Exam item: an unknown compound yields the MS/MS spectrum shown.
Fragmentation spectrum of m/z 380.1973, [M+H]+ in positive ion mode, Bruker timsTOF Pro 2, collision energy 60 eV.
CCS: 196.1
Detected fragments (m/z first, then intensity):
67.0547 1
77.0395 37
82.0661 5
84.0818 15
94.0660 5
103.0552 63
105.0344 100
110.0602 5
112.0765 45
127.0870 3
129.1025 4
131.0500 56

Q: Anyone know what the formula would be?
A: C22H25N3O3
Q: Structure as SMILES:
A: NC(=O)C1CCN(C(=O)CC(NC(=O)c2ccccc2)c2ccccc2)CC1
Q: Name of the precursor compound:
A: 1-[3-phenyl-3-(phenylformamido)propanoyl]piperidine-4-carboxamide
